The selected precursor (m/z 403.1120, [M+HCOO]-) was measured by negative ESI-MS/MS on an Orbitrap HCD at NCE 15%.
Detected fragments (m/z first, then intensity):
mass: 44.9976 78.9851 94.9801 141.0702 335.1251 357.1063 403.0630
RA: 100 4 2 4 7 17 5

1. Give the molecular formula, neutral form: C22H18N2OS
2. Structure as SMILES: O=C(Cc1cccc2ccccc12)NCc1cncc(-c2ccsc2)c1
